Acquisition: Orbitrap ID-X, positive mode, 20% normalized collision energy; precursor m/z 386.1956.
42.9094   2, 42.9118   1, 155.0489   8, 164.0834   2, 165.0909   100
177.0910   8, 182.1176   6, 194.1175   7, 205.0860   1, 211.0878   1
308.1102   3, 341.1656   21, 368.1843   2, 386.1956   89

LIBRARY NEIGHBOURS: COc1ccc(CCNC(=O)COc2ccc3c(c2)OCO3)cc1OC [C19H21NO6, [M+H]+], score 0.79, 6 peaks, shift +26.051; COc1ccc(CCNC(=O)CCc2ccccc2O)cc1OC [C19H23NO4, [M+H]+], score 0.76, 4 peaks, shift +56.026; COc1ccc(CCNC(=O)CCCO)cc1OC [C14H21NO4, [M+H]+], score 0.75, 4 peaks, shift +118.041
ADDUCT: [M+H]+
NEUTRAL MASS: 385.1889
FORMULA: C22H27NO5
RDBE: 10
